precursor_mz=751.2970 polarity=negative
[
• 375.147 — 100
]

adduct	[2M-H]-
formula	C21H20N4O3
precursor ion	C42H39N8O6-
fragments	375.147 C21H19N4O3-
instrument	Bruker timsTOF Pro 2
collision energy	20 eV
ccs	260.8
